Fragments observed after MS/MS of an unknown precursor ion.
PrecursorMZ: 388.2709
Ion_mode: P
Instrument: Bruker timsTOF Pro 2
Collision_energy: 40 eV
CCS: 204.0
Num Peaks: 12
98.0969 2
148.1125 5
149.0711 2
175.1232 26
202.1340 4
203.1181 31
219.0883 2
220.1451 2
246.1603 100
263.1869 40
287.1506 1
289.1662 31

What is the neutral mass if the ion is [M+H]+? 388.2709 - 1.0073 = 387.2636 Da.
Of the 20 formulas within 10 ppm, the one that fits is C21H33N5O2 (+0.5 ppm, RDBE 8).
Fragment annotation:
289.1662 C15H21N4O2+, loss of C6H13N
263.1869 C14H23N4O+, loss of C7H11NO
246.1603 C14H20N3O+, loss of C7H14N2O
203.1181 C12H15N2O+, loss of C9H19N3O
202.1340 C12H16N3+, loss of C9H18N2O2
175.1232 C11H15N2+, loss of C10H19N3O2
Candidate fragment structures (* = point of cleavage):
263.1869 *NCCNC(=O)c1ccnc(N2CCCC(C)C2)c1
246.1603 *CCNC(=O)c1ccnc(N2CCCC(C)C2)c1
203.1181 *C(=O)c1ccnc(N2CCCC(C)C2)c1
175.1232 *c1ccnc(N2CCCC(C)C2)c1
Spectrum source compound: CC1CCCN(c2cc(C(=O)NCCNC(=O)NC3CCCCC3)ccn2)C1, C21H33N5O2.
